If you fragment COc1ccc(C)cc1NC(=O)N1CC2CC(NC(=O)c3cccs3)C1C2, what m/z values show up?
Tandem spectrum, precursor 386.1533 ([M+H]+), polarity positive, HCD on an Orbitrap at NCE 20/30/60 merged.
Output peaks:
- major (above 30% of base peak): 110.9896 [C5H3OS+] / 249.0692 [C12H13N2O2S+] / 386.1532 [C20H24N3O3S+]
- moderate (5-30%): 79.0539 [C6H7+] / 85.0103 [C4H5S+] / 94.0648 [C6H8N+] / 96.0804 [C6H10N+] / 128.0161 [C5H6NOS+]
- minor (below 5%): 138.0912 [C8H12NO+] / 164.0705 [C9H10NO2+]
